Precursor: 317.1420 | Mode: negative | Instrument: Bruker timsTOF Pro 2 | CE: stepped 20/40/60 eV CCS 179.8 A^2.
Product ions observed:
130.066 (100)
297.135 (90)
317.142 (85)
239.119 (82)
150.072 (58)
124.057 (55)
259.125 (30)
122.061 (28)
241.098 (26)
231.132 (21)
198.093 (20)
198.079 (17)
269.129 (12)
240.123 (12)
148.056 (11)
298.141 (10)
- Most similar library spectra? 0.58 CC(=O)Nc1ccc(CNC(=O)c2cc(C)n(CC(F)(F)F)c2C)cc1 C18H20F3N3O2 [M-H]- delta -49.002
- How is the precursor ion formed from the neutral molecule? [M-H]-
- What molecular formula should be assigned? C16H19FN4O2
- Exercise: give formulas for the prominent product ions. 297.135 C16H17N4O2-; 150.072 C9H9FN-; 148.056 C9H7FN-; 130.066 C9H8N-; 124.057 C7H7FN-
- Annotation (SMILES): Cc1ccc(F)c(N2CCCC(n3cc(CCO)nn3)C2=O)c1
